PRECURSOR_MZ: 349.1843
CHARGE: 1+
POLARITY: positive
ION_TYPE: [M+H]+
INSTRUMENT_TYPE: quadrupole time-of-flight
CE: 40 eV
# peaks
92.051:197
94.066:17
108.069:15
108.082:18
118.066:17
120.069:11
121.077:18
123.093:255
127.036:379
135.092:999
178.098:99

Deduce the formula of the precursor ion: C18H23F2N4O+
Key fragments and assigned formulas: 178.098 C9H12N3O+; 127.036 C7H5F2+
Formula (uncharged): C18H22F2N4O
Deduced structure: c1ccc(F)c(CN(CC)C(=O)NCc2cccnc2N(C)C)c1F
